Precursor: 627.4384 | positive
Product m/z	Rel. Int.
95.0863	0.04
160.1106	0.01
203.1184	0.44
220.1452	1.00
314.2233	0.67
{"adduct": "[2M+H]+", "formula": "C19H27N3O", "fragments": "314.2233 C19H28N3O+, 220.1452 C12H18N3O+, 203.1184 C12H15N2O+, 95.0863 C7H11+", "name": "4-[(pyridin-3-yl)methyl]-N-{spiro[2.4]heptan-4-yl}piperidine-1-carboxamide", "smiles": "O=C(NC1CCCC12CC2)N1CCC(Cc2cccnc2)CC1", "instrument": "Bruker timsTOF Pro 2", "collision_energy": "40 eV", "ccs": "254.4"}
